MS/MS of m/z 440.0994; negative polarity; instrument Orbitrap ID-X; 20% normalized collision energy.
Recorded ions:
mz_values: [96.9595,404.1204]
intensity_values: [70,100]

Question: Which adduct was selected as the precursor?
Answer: [M+Cl]-
Question: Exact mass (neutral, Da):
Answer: 405.1300
Question: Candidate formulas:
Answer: C20H18F3N3O3 (-0.1 ppm), C10H16F5N9O3 (+0.9 ppm), C17H27NO6S2 (+5.0 ppm); 77 CHNOPSFCl formulas within 5 ppm
Question: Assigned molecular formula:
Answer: C20H18F3N3O3
Question: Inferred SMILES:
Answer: O=C(Cn1c(C(F)(F)F)nc2ccccc21)NCc1ccc2c(c1)OCCCO2
Question: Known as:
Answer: N-[(3,4-DIHYDRO-2H-1,5-BENZODIOXEPIN-7-YL)METHYL]-2-[2-(TRIFLUOROMETHYL)-1H-1,3-BENZODIAZOL-1-YL]ACETAMIDE
